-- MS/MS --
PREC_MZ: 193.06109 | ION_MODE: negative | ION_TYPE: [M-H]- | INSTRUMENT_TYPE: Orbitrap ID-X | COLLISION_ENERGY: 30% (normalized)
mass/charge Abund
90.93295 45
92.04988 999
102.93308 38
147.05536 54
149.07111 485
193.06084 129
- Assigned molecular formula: C9H10N2O3
- Write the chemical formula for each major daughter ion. 149.07111 C8H9N2O-; 147.05536 C8H7N2O-; 92.04988 C6H6N-
- Biosynthesis-based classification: Amino acids and Peptides / Small peptides
- Please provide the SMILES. Nc1ccc(C(=O)NCC(=O)O)cc1
- Name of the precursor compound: 4-Aminohippuric acid
